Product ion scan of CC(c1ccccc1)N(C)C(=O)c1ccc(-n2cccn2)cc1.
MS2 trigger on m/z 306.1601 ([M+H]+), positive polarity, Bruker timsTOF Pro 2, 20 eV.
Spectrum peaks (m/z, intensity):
105.0701 ... 0.37 (C8H9+); 145.0762 ... 0.04 (C9H9N2+); 171.0559 ... 0.08 (C10H7N2O+); 202.0981 ... 1.00 (C11H12N3O+); 306.1597 ... 0.02 (C19H20N3O+)
Ion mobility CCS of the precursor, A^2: 175.6
